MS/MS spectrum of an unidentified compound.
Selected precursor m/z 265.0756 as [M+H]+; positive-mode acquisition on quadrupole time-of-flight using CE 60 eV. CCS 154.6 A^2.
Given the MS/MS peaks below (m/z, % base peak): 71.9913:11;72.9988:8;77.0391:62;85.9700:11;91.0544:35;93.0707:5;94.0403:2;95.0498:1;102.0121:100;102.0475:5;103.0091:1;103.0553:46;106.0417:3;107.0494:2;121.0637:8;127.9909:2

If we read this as [M+H]+, the neutral should be 265.0756 - 1.0073 = 264.0683 Da.
Neutral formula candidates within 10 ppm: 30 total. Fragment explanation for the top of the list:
C11H12N4O2S +0.9 ppm, 100%
C8H13FN4O3S -3.5 ppm, 100%
C9H17N2O3PS -5.4 ppm, 100%
Tied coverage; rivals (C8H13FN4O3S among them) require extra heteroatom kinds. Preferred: C11H12N4O2S, +0.9 ppm, RDBE 8.
Assigned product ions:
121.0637 C8H9O+, loss of C3H4N4OS
103.0553 C8H7+, loss of C3H6N4O2S
102.0475 C8H6+, loss of C3H7N4O2S
102.0121 C2H4N3S+, loss of C9H9NO2
93.0707 C7H9+, loss of C4H4N4O2S
91.0544 C7H7+, loss of C4H6N4O2S; benzyl/tropylium
77.0391 C6H5+, loss of C5H8N4O2S; phenyl
The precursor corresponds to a C11H12N4O2S species with structure O=C(NCCc1cccc(O)c1)Nc1cnns1.
